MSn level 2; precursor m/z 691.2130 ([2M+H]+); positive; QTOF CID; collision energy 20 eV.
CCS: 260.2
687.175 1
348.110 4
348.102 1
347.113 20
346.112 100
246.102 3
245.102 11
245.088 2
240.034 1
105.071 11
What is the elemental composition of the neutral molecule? C18H19NO4S
Annotated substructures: carboxylic acid; amide; benzene ring; thiophene
Identify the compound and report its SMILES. Cc1ccc(CN(CC(=O)O)C(=O)c2cc3c(s2)CCOC3)cc1
